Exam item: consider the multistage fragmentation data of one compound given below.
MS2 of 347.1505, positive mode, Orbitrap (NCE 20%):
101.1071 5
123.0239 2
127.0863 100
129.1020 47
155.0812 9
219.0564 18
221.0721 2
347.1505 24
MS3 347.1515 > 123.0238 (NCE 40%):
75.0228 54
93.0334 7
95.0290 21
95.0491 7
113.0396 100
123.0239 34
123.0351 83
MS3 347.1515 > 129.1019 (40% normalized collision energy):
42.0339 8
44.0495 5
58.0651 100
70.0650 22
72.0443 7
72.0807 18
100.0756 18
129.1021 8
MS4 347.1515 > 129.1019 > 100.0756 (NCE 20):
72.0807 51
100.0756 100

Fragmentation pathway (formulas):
C17H20FN4O3+ -(C11H7FN2O2)-> C6H13N2O+ -(CH3N)-> C5H10NO+
{"adduct": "[M+H]+", "formula": "C17H19FN4O3", "smiles": "Cc1c(NC(=O)N2CC(=O)N(C)C(C)C2)noc1-c1ccccc1F"}
